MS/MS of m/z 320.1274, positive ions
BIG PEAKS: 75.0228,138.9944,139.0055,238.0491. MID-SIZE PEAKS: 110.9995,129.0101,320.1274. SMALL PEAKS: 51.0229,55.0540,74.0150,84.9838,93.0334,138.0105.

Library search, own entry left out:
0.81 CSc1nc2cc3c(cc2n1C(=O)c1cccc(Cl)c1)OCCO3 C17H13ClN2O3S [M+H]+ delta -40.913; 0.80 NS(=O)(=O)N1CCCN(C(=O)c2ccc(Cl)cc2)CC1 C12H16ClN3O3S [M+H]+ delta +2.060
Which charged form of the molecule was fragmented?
[M+H]+
exact_mass_neutral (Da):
319.1200
Which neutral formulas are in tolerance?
C8H17F4N7S (-0.3 ppm), C15H18ClN5O (+0.4 ppm), C7H20Cl2FN9 (-0.5 ppm), C10H15F2N7O3 (-1.0 ppm), C13H23ClN3O2P (-4.8 ppm); 24 CHNOPSFCl formulas within 5 ppm
Formula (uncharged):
C15H18ClN5O
Which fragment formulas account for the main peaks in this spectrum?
238.0491 C9H9ClN5O+; 138.9944 C7H4ClO+; 110.9995 C6H4Cl+; 75.0228 C6H3+; 74.0150 C6H2+; 55.0540 C4H7+
Identify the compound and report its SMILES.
O=C(NCc1nnnn1C1CCCCC1)c1ccccc1Cl
Instrument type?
Orbitrap ID-X, MSn scans merged into one pseudo-MS2
CE:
stepped or merged NCE 15/20/30/40/60
